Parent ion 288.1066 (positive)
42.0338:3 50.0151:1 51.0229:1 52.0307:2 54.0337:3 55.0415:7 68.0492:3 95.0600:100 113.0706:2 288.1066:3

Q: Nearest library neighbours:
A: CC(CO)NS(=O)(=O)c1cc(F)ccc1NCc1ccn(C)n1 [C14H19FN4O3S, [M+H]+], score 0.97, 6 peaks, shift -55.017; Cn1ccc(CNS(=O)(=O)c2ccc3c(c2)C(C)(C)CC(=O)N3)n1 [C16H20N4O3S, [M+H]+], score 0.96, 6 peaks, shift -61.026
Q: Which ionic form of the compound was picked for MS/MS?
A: [M+H]+
Q: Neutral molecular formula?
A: C11H12F3N5O
Q: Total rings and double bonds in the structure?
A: 7
Q: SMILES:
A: Cn1ccc(CNC(=O)c2cc(C(F)(F)F)n(C)n2)n1
Q: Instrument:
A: Orbitrap ID-X, MSn scans merged into one pseudo-MS2
Q: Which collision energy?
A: merged NCE 20/30/40/60
